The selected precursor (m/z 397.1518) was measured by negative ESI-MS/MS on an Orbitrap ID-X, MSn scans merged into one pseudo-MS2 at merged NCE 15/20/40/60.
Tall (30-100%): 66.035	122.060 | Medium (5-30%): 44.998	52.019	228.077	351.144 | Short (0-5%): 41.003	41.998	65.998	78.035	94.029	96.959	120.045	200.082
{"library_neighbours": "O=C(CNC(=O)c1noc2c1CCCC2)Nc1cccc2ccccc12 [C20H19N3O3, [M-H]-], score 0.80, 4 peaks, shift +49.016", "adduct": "[M+HCOO]-", "formula": "C19H20N4O3", "fragments": "228.077 C12H10N3O2-; 122.060 C7H8NO-; 120.045 C7H6NO-; 94.029 C5H4NO-; 66.035 C4H4N-; 52.019 C3H2N-; 41.998 CNO-; 41.003 C2HO-", "diagnostic_ions": "41.998 = cyanate", "smiles": "O=C(NCC(O)c1ccc(-n2cccn2)cc1)c1noc2c1CCCC2"}
